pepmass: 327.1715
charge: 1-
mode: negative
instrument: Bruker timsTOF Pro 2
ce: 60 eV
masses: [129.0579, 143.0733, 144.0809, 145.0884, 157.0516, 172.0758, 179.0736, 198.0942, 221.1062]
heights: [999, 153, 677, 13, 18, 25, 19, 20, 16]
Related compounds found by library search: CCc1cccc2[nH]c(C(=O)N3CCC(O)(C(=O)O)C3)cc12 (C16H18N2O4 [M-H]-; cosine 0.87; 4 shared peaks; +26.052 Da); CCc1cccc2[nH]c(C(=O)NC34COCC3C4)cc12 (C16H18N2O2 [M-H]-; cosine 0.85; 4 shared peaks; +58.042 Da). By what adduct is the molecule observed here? [M-H]-. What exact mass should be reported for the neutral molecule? 328.1787. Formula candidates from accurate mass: C19H24N2O3 (+0.3 ppm), C12H24N8OS (-1.8 ppm), C19H27ClF2 (+5.6 ppm); 37 CHNOPSFCl formulas within 10 ppm. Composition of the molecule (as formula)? C19H24N2O3. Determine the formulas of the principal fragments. 144.0809 C10H10N-. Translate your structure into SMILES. CCc1cccc2[nH]c(C(=O)N3CC(C)(C)OC4COCC43)cc12.
